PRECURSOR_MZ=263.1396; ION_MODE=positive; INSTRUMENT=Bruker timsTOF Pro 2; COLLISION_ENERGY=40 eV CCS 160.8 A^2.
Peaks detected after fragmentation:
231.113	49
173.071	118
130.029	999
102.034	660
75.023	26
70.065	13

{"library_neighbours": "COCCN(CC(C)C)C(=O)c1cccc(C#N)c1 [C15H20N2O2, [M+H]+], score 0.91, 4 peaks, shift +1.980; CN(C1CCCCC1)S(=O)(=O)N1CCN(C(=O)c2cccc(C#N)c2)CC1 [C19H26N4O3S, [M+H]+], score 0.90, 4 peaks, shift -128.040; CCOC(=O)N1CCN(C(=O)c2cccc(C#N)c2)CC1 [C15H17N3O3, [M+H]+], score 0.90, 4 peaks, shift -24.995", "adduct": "[M+H]+", "formula": "C14H18N2O3", "precursor_ion": "C14H19N2O3+", "fragments": "231.113 C13H15N2O2+, 173.071 C10H9N2O+, 130.029 C8H4NO+, 102.034 C7H4N+", "neutral_losses": "CH4O (methanol) to 231.113", "groups": "amide, methoxy, nitrile, benzene ring", "smiles": "c1(C#N)cccc(C(=O)N(CCOC)CCOC)c1"}
